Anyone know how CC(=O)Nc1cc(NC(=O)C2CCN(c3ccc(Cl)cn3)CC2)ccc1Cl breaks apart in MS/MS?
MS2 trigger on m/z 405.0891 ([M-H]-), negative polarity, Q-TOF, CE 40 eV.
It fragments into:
104.0370 2
127.0074 34
141.0223 17
147.0557 36
147.0611 9
183.0337 100
193.0548 5
221.0491 3
363.0805 4
369.1143 2
405.0902 21
CCS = 203.8
